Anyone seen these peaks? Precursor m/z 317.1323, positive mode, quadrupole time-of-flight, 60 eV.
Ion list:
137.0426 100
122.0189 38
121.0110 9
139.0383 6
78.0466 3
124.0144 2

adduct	[M+H]+
formula	C17H20N2O2S
fragments	137.0426 C8H9S+; 122.0189 C7H6S+; 121.0110 C7H5S+
rdbe	9
smiles	c1cc(SC)ccc1CNc1cccc(C(=O)NCCO)c1
